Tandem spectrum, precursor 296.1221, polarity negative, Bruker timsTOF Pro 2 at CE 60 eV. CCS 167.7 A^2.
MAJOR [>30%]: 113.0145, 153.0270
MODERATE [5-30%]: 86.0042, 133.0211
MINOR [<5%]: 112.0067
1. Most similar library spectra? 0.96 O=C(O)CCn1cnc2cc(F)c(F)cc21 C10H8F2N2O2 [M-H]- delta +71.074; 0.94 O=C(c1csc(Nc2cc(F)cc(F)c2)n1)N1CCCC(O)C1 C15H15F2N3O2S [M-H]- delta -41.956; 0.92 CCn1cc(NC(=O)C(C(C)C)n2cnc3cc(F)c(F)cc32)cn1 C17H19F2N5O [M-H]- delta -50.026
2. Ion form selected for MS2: [M-H]-
3. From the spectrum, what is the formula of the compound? C14H17F2N3O2
4. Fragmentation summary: 153.0270 C7H3F2N2-; 133.0211 C7H2FN2-; 113.0145 C7HN2-
5. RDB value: 7
6. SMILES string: n1(C(C(=O)NOCC)C(C)C)cnc2cc(F)c(F)cc21
